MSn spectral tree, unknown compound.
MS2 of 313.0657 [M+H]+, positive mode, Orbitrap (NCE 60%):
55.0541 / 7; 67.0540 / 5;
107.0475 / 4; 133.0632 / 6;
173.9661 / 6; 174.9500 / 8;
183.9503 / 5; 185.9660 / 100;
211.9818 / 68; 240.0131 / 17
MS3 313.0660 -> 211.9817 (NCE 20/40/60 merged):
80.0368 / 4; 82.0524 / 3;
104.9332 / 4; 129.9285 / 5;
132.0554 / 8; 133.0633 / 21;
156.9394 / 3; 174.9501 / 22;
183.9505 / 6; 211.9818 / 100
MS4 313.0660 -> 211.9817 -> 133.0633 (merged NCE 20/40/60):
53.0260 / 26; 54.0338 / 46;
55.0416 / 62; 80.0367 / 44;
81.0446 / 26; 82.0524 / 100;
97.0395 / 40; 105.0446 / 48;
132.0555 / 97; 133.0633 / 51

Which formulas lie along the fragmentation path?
C12H18BrN4O+ -(C5H11NO)-> C7H7BrN3+ -(Br)-> C7H7N3+
- From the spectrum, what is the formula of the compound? C12H17BrN4O
- In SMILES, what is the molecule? CC(=O)N(C)C1CCN(c2ncc(Br)cn2)CC1
